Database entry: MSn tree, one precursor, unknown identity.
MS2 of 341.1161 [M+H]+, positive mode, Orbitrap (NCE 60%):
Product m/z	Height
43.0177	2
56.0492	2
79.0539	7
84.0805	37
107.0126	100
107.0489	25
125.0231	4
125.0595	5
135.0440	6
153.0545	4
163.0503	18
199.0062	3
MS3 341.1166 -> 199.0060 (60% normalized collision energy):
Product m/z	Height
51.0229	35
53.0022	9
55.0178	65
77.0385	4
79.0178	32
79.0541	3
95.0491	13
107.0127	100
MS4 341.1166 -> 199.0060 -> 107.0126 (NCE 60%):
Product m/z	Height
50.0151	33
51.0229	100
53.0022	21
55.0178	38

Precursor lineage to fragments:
C15H21N2O5S+ -(C7H14N2O)-> C8H7O4S+ -(C2H4O2S)-> C6H3O2+
FORMULA	C15H20N2O5S
SMILES	c1ccc(S(=O)(=O)N2CCCCC2C(=O)NC)c2c1OCCO2
